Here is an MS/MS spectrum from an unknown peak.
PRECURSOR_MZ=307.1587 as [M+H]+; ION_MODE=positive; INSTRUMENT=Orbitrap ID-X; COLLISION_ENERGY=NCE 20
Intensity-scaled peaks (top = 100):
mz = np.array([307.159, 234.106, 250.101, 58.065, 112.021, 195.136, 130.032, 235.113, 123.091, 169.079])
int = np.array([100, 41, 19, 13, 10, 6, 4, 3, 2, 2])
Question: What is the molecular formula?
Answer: C15H22N4OS
Question: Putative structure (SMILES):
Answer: Cc1nc(Cn2nc(C)c(C3COCCN3C)c2C)cs1
